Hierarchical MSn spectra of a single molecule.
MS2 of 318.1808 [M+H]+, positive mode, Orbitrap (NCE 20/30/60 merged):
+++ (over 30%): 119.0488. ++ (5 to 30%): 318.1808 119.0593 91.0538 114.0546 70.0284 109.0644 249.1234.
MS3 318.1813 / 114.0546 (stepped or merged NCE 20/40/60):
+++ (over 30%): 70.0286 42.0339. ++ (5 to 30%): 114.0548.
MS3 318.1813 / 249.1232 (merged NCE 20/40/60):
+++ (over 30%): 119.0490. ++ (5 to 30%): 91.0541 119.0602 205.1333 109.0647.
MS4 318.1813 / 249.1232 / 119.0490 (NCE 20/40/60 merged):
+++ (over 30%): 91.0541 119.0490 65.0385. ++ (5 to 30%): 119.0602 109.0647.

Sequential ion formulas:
C17H24N3O3+, minus C12H16N2O gives C5H8NO2+
1. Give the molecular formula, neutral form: C17H23N3O3
2. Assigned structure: O=C(c1ccc(C)cc1)N1CCN(C(=O)N2CCOCC2)CC1
